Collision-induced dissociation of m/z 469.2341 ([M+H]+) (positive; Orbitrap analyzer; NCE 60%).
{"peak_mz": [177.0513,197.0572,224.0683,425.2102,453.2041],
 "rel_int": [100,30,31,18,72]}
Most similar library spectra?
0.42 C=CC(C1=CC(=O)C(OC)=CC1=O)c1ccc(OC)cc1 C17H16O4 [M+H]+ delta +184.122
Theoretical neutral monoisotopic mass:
468.2274
Top-ranked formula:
C27H28N6O2
What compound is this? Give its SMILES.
COc1ccc(-c2nc3ccc(-c4nc5ccc(N6CCN(C)CC6)cc5[nH]4)cc3[nH]2)cc1OC
